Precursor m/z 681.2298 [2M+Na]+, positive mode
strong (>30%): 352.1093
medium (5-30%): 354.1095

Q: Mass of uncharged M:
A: 329.1198
Q: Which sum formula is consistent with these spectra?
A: C17H19N3O2S
Q: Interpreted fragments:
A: 352.1093 C17H19N3NaO2S+
Q: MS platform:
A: Bruker timsTOF Pro 2
Q: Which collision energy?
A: 20/40/60 eV combined
Q: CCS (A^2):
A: 257.4
